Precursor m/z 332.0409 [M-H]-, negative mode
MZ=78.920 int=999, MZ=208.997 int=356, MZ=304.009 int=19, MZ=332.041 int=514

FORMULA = C15H16BrN3O
PRECURSOR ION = C15H15BrN3O-
FRAGMENTS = 208.997 C10H10Br-; 78.920 Br-
SMILES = Cn1cc(NC(=O)C2(c3ccc(Br)cc3)CCC2)cn1
INSTRUMENT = Bruker timsTOF Pro 2
COLLISION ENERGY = stepped 20/40/60 eV
CCS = 175.7
